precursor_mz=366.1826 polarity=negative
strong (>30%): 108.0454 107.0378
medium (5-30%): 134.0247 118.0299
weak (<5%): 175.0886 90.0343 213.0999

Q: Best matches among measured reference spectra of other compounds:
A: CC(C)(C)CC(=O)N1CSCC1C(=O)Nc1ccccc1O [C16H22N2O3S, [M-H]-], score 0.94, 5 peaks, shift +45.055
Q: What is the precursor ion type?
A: [M-H]-
Q: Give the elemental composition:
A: C21H25N3O3
Q: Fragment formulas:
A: 134.0247 C7H4NO2-; 108.0454 C6H6NO-; 107.0378 C6H5NO-
Q: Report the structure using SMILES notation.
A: CCOc1ccccc1NC(=O)C(C)Nc1cccc(N2CCCC2=O)c1
Q: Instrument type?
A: Bruker timsTOF Pro 2
Q: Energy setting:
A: 60 eV
Q: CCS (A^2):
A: 194.4
